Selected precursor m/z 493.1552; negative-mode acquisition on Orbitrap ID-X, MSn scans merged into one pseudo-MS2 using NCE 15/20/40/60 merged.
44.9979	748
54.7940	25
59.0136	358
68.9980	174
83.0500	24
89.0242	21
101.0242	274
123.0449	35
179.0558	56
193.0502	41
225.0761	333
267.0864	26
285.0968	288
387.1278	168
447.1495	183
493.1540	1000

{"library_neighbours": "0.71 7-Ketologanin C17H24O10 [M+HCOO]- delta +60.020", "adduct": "[M+HCOO]-", "formula": "C19H28O12", "precursor_ion": "C20H29O14-", "fragments": "447.1495 C19H27O12-, 387.1278 C17H23O10-, 285.0968 C13H17O7-, 225.0761 C11H13O5-, 101.0242 C4H5O3-, 68.9980 C3HO2-, 59.0136 C2H3O2-, 44.9979 CHO2-", "class": "Prenol lipids / Terpene glycosides", "np_class": "Terpenoids; Monoterpenoids", "name": "8-O-Acetyl shanzhiside methyl ester", "smiles": "COC(=O)C1=COC(OC2OC(CO)C(O)C(O)C2O)C2C1C(O)CC2(C)OC(C)=O", "main_family": "Lamiaceae"}
